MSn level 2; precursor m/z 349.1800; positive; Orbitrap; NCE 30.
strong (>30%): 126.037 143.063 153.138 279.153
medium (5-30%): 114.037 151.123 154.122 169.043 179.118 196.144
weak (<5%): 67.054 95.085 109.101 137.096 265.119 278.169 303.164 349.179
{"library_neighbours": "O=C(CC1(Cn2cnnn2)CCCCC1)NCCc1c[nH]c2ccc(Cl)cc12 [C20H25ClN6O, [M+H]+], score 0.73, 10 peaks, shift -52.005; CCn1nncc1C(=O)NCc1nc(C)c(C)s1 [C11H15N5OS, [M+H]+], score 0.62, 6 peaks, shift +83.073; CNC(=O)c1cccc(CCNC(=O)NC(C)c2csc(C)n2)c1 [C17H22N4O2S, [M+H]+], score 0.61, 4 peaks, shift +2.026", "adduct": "[M+H]+", "formula": "C16H24N6OS", "smiles": "Cc1csc(CCNC(=O)CC2(Cn3cnnn3)CCCCC2)n1"}
